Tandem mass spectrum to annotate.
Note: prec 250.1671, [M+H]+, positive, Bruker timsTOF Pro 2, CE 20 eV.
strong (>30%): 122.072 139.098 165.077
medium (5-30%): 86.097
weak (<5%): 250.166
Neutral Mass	249.1590
Precursor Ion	C12H20N5O+
Formula	C12H19N5O
Rdbe	6
Smiles	CC1(C)CC1NC(=O)NCc1nc(C2CC2)n[nH]1
